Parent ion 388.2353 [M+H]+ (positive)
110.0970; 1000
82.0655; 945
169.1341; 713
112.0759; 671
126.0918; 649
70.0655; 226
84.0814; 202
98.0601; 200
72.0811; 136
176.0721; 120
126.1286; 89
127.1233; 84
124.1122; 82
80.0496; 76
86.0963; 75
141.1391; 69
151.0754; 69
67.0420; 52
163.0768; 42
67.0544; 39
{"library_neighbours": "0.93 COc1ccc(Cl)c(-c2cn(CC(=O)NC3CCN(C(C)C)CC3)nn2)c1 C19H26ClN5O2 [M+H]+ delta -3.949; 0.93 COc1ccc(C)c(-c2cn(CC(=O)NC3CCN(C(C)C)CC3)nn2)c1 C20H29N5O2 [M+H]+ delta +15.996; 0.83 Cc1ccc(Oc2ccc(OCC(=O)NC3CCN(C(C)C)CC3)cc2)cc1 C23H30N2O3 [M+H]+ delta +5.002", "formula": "C20H29N5O3", "fragments": "169.1341 C9H17N2O+, 110.0970 C7H12N+, 82.0655 C5H8N+", "diagnostic_ions": "84.0814 = tetrahydropyridinium (piperidine type)", "rdbe": "9", "smiles": "COc1ccc(-c2cn(CC(=O)NC3CCN(C(C)C)CC3)nn2)cc1OC", "instrument": "Bruker timsTOF Pro 2", "collision_energy": "60 eV", "ccs": "206.2"}
